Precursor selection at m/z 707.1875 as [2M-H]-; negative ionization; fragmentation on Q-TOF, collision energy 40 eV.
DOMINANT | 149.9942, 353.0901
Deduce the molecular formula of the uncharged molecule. C15H16F2N4O2S. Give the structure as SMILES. C(NC(=O)Nc1nnc(C(F)F)s1)(c1ccc(OC)cc1)C1CC1.
